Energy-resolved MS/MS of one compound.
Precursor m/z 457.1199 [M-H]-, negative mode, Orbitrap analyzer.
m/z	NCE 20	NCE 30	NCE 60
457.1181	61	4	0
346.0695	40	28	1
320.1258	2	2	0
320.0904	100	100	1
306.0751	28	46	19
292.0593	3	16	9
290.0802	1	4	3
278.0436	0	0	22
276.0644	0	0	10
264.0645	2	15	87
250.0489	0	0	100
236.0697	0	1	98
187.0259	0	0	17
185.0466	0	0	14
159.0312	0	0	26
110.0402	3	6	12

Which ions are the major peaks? 306.0751 C18H12NO4-; 292.0593 C17H10NO4-; 278.0436 C16H8NO4-; 276.0644 C17H10NO3-; 264.0645 C16H10NO3-; 250.0489 C15H8NO3-; 236.0697 C15H10NO2-; 110.0402 C6H5FN-
Molecular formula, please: C26H19FN2O5
Predicted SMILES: O=C(Cn1cc(C(=O)c2ccccc2)c(=O)c2cc3c(cc21)OCCO3)Nc1ccc(F)cc1
